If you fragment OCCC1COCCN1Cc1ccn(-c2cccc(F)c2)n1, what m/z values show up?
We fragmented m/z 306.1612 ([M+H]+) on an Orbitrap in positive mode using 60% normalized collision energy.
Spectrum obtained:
Ion m/z;rel_int
134.0400;23.4
135.0477;23.0
148.0556;23.3
175.0667;100.0
